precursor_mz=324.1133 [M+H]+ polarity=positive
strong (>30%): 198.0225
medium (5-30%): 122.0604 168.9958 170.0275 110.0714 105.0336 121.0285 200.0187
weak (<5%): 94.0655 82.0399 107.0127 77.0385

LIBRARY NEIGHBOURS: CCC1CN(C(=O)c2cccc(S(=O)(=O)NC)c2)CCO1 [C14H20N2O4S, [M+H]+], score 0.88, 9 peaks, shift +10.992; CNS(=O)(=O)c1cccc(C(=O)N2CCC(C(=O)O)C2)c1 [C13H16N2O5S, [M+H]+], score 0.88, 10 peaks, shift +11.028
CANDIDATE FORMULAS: C13H23ClNO4P (+2.2 ppm), C13H17N5O3S (+2.5 ppm), C12H20Cl2FN5 (-6.1 ppm); 56 CHNOPSFCl formulas within 10 ppm
FORMULA: C13H17N5O3S
SMILES: c1ccc(S(=O)(=O)NC)cc1C(=O)NCc1nncn1CC
INSTRUMENT: Bruker timsTOF Pro 2
COLLISION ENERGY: 40 eV
CCS: 182.4
